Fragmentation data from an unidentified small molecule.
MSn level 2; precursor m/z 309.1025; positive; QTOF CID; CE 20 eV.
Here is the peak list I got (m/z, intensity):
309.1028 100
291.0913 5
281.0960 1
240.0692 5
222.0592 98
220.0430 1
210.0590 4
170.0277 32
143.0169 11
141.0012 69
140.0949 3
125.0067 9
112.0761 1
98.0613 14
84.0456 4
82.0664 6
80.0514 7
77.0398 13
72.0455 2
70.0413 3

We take [M+H]+, so the intact neutral weighs 309.1025 - 1.0073 = 308.0952 Da.
Accurate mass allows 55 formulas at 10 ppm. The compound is C13H16N4O3S (+3.0 ppm, 8 rings plus double bonds).
Which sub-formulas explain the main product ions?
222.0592 C11H12NO2S+, loss of C2H5N3O
170.0277 C7H8NO2S+, loss of C6H9N3O
141.0012 C6H5O2S+, loss of C7H12N4O
98.0613 C5H8NO+, loss of C8H9N3O2S
77.0398 C6H5+, loss of C7H12N4O3S; phenyl
Confirmed: N1(S(=O)(=O)c2ccccc2)CCC(O)(Cn2ccnn2)C1 (C13H16N4O3S).
